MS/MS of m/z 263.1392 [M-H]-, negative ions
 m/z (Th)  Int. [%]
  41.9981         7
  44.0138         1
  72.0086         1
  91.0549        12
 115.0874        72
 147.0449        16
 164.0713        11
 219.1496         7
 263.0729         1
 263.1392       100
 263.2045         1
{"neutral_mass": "264.1474", "formula": "C14H20N2O3", "diagnostic_ions": "41.9981 = cyanate", "class": "Carboxylic acids and derivatives / Amino acids, peptides, and analogues", "groups": "carboxylic acid; amide; primary amine; benzene ring", "smiles": "NC(C(=O)NC(Cc1ccccc1)C(=O)O)C(C)C", "name": "H-val-phe-oh", "instrument": "Orbitrap ID-X", "collision_energy": "merged NCE 20/30/60"}
